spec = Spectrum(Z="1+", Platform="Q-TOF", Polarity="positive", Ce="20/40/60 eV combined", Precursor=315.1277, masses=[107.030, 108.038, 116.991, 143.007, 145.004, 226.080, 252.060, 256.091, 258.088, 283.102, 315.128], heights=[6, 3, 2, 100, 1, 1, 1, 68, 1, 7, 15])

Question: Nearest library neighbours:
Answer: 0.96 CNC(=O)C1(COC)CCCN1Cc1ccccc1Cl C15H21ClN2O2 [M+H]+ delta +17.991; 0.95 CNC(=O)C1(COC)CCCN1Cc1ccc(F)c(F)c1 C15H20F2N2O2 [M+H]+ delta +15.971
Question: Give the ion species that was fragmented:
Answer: [M+H]+
Question: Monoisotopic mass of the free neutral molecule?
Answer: 314.1197
Question: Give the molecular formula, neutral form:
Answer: C15H20ClFN2O2
Question: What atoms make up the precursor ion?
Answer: C15H21ClFN2O2+
Question: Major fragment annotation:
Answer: 283.102 C14H17ClFN2O+, 256.091 C13H16ClFNO+, 143.007 C7H5ClF+, 108.038 C7H5F+, 107.030 C7H4F+
Question: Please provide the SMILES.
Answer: CNC(=O)C1(COC)CCCN1Cc1ccc(F)c(Cl)c1
